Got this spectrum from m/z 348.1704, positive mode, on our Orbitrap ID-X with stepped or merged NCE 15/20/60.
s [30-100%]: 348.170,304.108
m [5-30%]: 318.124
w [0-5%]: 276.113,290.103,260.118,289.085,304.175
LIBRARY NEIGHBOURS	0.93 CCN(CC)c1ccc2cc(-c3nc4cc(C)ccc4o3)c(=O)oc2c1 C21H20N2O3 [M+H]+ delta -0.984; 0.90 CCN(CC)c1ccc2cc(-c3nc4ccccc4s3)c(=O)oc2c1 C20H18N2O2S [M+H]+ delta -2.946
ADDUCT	[M+H]+
NEUTRAL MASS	347.1634
CANDIDATE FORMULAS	C21H21N3O2 (-0.7 ppm), C13H25N5O4S (+1.1 ppm), C16H22ClN7 (+1.7 ppm), C10H26FN5O5S (-2.1 ppm), C15H26ClF4NO (-2.3 ppm); 23 CHNOPSFCl formulas within 5 ppm
FORMULA	C21H21N3O2
FRAGMENTS	318.124 C19H16N3O2+, 304.108 C18H14N3O2+, 276.113 C17H14N3O+, 260.118 C17H14N3+
CLASS	Phenylpropanoids and polyketides > Coumarins and derivatives
NAME	Coumarin 30
SMILES	c1(N(CC)CC)ccc2cc(-c3nc4ccccc4n3C)c(=O)oc2c1
